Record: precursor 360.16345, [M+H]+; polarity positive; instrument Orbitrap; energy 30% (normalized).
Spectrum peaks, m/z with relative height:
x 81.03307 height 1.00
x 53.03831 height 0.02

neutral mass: 359.1555
candidate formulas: C20H25NO3S (+1.8 ppm), C15H20F3N5O2 (-2.0 ppm), C10H26FN7O2S2 (-3.3 ppm), C14H27F2NO5S (-4.5 ppm); 30 CHNOPSFCl formulas within 5 ppm
formula: C20H25NO3S
precursor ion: C20H26NO3S+
fragments: 81.03307 C5H5O+
smiles: Cc1ccccc1OCC(=O)N1CCC(CSCc2ccco2)CC1
